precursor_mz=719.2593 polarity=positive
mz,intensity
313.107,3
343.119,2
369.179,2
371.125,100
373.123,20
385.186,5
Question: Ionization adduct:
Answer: [2M+Na]+
Question: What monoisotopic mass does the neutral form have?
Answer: 348.1353
Question: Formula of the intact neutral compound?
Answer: C17H21ClN4O2
Question: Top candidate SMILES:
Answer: Cc1cc(Cl)c(C(=O)N2CCCC2Cn2cc(CO)nn2)cc1C
Question: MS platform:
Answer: Bruker timsTOF Pro 2
Question: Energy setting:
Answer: stepped 20/40/60 eV
Question: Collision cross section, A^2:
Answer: 250.8
